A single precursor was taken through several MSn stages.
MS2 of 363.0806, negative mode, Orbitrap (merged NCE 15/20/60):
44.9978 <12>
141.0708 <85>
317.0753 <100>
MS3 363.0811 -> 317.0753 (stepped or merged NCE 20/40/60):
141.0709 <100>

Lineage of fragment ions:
C20H15N2O3S- -(CH2O2)-> C19H13N2OS-
Adduct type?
[M+HCOO]-
Top-ranked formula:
C19H14N2OS
Compound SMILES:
O=C(Cc1cccc2ccccc12)Nc1ccc2scnc2c1
